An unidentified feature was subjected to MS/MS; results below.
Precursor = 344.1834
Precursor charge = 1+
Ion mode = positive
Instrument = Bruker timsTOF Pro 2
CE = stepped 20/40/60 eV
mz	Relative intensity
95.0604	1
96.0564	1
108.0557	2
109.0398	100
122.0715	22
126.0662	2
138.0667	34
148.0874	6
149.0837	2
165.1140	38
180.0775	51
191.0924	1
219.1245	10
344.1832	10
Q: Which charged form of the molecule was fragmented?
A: [M+H]+
Q: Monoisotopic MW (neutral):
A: 343.1757
Q: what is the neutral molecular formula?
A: C16H21N7O2
Q: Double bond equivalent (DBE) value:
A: 10
Q: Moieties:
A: amide; piperazine; pyrazole; pyrimidine
Q: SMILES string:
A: Cc1cc(C(=O)NCCC(=O)N2CCN(c3ncccn3)CC2)[nH]n1
